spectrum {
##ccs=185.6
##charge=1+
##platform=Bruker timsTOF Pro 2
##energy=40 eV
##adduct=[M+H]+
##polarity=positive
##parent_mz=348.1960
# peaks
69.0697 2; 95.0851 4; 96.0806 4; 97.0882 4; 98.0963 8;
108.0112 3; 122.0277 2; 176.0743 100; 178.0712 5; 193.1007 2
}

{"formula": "C15H29N3O4S", "groups": "alcohol, sulfonamide, urea, piperidine", "smiles": "CS(=O)(=O)N1CCC(CNC(=O)NC2CCC(CO)CC2)CC1", "name": "3-[(1-methanesulfonylpiperidin-4-yl)methyl]-1-[(1r,4r)-4-(hydroxymethyl)cyclohexyl]urea"}
